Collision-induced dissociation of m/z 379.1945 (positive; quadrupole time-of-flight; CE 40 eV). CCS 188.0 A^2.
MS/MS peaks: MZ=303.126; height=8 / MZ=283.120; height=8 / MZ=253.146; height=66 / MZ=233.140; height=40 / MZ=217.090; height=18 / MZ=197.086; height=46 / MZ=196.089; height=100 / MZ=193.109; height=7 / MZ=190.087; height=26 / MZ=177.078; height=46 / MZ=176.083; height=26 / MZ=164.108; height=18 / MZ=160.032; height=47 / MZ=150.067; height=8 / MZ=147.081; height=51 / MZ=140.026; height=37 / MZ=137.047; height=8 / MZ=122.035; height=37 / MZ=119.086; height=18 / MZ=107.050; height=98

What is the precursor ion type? [M+H]+. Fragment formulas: 303.126 C15H16FN4O2+; 283.120 C15H15N4O2+; 253.146 C12H18FN4O+; 233.140 C12H17N4O+; 217.090 C8H11F2N4O+; 190.087 C11H12NO2+; 160.032 C5H4F2N3O+. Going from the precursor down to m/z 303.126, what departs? C4H9F. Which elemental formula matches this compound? C19H24F2N4O2. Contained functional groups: urea; benzene ring; pyrazole. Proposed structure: CC(C)Cn1ncc(NC(=O)N2Cc3ccccc3OC(C)C2)c1C(F)F.
